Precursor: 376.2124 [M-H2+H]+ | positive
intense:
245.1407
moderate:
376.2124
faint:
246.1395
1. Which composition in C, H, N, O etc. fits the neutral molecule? C22H27N5O
2. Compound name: 1,3,6-trimethyl-N-[2-(1,2,3,4-tetrahydroisoquinolin-2-yl)propyl]-1H-pyrazolo[3,4-b]pyridine-5-carboxamide
3. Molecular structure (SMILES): Cc1nc2c(cc1C(=O)NCC(C)N1CCc3ccccc3C1)c(C)nn2C
4. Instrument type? Bruker timsTOF Pro 2
5. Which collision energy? 20 eV
6. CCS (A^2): 195.2
